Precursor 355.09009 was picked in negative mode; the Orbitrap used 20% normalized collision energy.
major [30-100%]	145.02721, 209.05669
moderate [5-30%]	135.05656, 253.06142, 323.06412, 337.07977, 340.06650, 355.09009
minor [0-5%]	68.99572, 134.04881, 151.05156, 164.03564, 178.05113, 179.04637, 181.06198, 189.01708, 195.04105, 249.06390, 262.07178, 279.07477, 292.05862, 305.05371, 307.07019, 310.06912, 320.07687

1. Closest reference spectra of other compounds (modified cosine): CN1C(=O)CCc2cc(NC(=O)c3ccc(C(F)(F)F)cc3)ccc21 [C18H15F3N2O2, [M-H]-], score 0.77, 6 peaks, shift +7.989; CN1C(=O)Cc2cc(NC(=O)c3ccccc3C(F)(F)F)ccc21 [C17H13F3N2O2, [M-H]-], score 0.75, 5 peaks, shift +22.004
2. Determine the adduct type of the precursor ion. [M-H]-
3. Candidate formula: C16H15F3N2O4
4. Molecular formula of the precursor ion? C16H14F3N2O4-
